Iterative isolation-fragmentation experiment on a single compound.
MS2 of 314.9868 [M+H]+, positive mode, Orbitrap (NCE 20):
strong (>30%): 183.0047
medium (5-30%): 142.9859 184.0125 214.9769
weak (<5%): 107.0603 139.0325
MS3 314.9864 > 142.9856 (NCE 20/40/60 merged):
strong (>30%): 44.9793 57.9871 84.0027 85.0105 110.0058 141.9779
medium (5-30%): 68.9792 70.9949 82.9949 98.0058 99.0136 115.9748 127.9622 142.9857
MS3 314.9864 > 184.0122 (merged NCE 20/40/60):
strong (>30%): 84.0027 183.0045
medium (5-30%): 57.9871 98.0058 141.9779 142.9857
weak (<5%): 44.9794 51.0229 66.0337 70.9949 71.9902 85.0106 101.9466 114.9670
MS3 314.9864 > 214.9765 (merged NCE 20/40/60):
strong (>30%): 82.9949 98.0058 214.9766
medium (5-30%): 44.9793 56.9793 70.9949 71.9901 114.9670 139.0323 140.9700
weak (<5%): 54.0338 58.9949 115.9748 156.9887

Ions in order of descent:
C10H11N4S4+ -(C3H3N2S2)-> C7H8N2S2+
C10H11N4S4+ -(C3H4N2S)-> C7H7N2S3+
- Determine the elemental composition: C10H10N4S4
- Please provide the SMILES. Cc1nnc(SCC#CCSc2nnc(C)s2)s1
